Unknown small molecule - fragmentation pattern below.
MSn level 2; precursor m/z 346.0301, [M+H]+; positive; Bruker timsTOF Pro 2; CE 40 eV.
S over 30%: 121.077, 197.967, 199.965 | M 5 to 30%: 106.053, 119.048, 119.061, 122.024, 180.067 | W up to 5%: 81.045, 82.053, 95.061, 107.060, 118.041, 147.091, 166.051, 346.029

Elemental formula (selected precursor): C14H13BrN5O+
Fragment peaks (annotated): 197.967 C6H5BrN3+; 121.077 C7H9N2+; 119.061 C7H7N2+; 106.053 C6H6N2+; 82.053 C4H6N2+
Seeing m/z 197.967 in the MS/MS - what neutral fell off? C8H8N2O
Formula: C14H12BrN5O
Total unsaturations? 11
SMILES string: n12ccnc1CCCC2c1nc(-c2cncc(Br)c2)no1
